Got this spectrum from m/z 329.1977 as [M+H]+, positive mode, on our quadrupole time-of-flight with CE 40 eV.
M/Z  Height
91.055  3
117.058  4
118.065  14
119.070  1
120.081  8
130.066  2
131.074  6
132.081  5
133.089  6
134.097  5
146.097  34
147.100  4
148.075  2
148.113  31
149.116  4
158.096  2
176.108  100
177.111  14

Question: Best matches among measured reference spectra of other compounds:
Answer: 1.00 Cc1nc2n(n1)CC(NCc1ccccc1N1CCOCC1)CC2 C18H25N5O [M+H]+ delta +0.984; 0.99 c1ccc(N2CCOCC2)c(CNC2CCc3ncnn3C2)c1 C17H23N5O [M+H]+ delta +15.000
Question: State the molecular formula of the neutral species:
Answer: C18H24N4O2
Question: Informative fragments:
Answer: 91.055 = benzyl/tropylium
Question: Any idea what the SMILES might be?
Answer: c1(N2CCOCC2)ccccc1CNC1CC(O)C1n1cccn1
